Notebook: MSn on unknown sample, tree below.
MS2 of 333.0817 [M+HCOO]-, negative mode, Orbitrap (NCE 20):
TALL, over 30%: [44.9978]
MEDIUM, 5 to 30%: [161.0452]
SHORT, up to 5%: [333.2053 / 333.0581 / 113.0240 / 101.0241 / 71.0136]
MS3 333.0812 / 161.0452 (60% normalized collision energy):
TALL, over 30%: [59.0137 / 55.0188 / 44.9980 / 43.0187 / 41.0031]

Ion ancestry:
C13H17O10-, minus C7H8O5 gives C6H9O5-
Formula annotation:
C12H16O8
Compound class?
Organic oxygen compounds > Organooxygen compounds > Carbohydrates and carbohydrate conjugates
Compound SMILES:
Cc1occc(=O)c1OC1OC(CO)C(O)C(O)C1O
Proper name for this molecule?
Dianthoside
